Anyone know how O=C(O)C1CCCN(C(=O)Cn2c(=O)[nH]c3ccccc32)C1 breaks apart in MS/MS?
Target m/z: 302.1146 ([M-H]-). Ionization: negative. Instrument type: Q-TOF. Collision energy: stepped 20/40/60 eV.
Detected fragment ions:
302.114=100
258.125=57
173.035=54
147.056=15
145.041=91
133.040=5
132.033=9
128.071=27
117.045=29
Collision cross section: 162.9
